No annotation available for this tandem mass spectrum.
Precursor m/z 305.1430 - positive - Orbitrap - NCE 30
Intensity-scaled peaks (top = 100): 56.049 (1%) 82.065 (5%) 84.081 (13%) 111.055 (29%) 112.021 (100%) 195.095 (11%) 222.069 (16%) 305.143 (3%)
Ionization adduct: [M+H]+. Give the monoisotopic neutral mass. 304.1358. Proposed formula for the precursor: C15H21N4OS+. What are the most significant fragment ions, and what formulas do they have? 195.095 C10H15N2S+; 112.021 C5H6NS+; 111.055 C5H7N2O+; 84.081 C5H10N+; 82.065 C5H8N+. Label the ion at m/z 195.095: C10H15N2S+. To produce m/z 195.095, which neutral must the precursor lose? C5H6N2O. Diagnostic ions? 84.081 = tetrahydropyridinium (piperidine type). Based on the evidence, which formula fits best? C15H20N4OS. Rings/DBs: 8. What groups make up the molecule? tertiary amine, piperidine, thiazole, pyrimidine. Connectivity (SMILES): Cc1cnc(OC2CCN(Cc3scnc3C)CC2)nc1.
